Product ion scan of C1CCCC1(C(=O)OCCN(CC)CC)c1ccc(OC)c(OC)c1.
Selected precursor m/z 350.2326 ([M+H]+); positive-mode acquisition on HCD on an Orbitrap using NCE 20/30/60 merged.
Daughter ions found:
67.054 157 C5H7+
72.081 78 C4H10N+
100.112 480 C6H14N+
151.075 794 C9H11O2+
164.083 72 C10H12O2+
205.122 999 C13H17O2+
277.144 97 C16H21O4+
350.232 985 C20H32NO4+
